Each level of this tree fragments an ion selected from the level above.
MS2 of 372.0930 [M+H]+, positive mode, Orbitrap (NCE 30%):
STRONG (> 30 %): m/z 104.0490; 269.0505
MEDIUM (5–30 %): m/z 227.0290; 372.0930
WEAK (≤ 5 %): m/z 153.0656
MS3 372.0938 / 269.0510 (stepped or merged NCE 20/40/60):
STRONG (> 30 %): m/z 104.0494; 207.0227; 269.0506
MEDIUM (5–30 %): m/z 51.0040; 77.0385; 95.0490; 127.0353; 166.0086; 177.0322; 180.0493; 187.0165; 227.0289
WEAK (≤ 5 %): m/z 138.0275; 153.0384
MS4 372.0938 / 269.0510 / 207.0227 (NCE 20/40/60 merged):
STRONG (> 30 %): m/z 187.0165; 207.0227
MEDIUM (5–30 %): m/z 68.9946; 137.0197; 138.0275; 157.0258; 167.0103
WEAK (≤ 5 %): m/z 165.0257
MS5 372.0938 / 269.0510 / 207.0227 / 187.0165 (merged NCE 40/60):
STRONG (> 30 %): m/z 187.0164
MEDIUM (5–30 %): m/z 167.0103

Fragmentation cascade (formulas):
C17H12F6N3+, minus C7H5N gives C10H7F6N2+
Q: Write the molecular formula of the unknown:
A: C17H11F6N3
Q: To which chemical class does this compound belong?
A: Triazines / 1,3,5-triazines
Q: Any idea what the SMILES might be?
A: FC(F)(F)C1(C(F)(F)F)N=C(c2ccccc2)NC(c2ccccc2)=N1
